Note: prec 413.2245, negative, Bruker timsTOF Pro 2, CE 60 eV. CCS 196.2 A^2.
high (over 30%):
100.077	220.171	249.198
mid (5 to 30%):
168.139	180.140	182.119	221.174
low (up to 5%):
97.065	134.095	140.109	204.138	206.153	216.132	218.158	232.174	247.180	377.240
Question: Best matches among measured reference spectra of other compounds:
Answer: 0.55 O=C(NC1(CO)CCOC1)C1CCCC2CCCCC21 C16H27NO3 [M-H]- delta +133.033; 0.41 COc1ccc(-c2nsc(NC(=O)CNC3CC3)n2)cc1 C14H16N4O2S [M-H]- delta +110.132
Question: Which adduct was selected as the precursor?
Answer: [M+Cl]-
Question: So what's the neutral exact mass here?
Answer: 378.2519
Question: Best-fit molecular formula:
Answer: C21H34N2O4
Question: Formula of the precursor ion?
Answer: C21H34ClN2O4-
Question: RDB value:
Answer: 6
Question: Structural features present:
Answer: carboxylic acid, amide, piperidine
Question: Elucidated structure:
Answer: C1CCCC2C1C(C(=O)O)CCN2C(=O)C1CCCN(C(=O)C(C)CC)C1
